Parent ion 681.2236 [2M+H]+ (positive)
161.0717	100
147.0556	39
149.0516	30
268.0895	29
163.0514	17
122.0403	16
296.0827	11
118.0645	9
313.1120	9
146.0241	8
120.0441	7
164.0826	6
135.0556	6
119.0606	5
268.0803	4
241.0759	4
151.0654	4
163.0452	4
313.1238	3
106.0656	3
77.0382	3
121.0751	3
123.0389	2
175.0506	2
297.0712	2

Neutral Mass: 340.1084
Formula: C16H13FN6O2
Smiles: NC(=O)c1ccc(NC(=O)Cn2nnc(-c3cccc(F)c3)n2)cc1
Instrument: Bruker timsTOF Pro 2
Collision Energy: 60 eV
Ccs: 245.7
